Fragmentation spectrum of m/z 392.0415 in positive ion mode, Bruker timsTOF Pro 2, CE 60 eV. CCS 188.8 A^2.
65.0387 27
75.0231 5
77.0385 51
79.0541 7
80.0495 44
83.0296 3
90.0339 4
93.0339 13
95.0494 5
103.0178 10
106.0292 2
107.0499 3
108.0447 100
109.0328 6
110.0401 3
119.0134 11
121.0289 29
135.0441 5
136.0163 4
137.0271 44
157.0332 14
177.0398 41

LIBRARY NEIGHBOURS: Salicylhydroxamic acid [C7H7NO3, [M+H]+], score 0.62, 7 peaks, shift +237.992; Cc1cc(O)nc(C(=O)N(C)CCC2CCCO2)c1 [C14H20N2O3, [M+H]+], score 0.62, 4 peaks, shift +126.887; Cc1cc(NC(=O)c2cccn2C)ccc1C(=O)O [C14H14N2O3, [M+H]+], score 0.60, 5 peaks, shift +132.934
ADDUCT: [M+H]+
FORMULA: C15H12F3NO6S
FRAGMENTS: 108.0447 C6H6NO+; 80.0495 C5H6N+; 77.0385 C6H5+
SMILES: COc1ccc(C(=O)O)cc1S(=O)(=O)Nc1ccccc1OC(F)(F)F
